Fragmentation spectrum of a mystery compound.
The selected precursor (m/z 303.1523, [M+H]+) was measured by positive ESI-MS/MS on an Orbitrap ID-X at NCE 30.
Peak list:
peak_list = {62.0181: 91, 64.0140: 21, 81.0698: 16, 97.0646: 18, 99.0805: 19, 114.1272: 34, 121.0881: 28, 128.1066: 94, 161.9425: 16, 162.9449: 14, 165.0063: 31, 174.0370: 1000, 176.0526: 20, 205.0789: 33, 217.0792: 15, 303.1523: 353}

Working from [M+H]+: M = 303.1523 - 1.0073 = 302.1450 Da.
At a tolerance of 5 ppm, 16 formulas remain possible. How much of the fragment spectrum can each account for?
C9H18N8O4 -0.3 ppm, 88%
C7H20F2N8OS +0.5 ppm, 94%
C17H22N2OS -0.9 ppm, 94%
C11H21F3N2O4 -1.1 ppm, 84%
Fragment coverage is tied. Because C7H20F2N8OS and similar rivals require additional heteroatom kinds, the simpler C17H22N2OS is chosen (-0.9 ppm; RDBE 8).
Fragment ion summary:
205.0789 C11H13N2S+, loss of C6H10O
174.0370 C10H8NS+, loss of C7H15NO
128.1066 C7H14NO+, loss of C10H9NS
114.1272 C7H16N+, loss of C10H7NOS
Pieces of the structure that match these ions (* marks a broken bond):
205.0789 *N(C)Cc1csc(-c2ccccc2)n1
174.0370 *Cc1csc(-c2ccccc2)n1
128.1066 *N(C)CC1CCCCO1
Match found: C17H22N2OS / CN(Cc1csc(-c2ccccc2)n1)CC1CCCCO1
